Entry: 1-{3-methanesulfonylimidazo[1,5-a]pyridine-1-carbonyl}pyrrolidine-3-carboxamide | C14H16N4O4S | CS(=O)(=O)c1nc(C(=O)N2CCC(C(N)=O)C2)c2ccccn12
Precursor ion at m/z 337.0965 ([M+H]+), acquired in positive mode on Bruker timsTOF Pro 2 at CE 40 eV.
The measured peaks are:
|Ion m/z|RelativeIntensity (%)|
|:---|:---|
|104.0375|3|
|117.0454|3|
|144.0323|6|
|145.0402|8|
|223.0177|100|
CCS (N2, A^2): 173.2
